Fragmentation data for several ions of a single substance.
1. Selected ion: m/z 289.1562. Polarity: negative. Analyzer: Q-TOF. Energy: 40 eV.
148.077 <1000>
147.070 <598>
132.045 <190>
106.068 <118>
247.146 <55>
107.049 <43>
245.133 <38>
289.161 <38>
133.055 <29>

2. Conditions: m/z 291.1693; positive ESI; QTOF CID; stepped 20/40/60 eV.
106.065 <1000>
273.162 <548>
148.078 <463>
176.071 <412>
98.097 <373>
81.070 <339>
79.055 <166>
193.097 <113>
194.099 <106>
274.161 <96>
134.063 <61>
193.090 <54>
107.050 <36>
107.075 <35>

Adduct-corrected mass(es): 290.1635 from 289.1562 as [M-H]-; 290.1620 from 291.1693 as [M+H]+.
FORMULA	C16H22N2O3
FRAGMENTS	from the [M+H]+ precursor, 273.162 C16H21N2O2+; 176.071 C10H10NO2+; 148.078 C9H10NO+; 106.065 C7H8N+; 98.097 C6H12N+
SMILES	CC(=O)Nc1ccc(CC(=O)NC2CCC(O)CC2)cc1
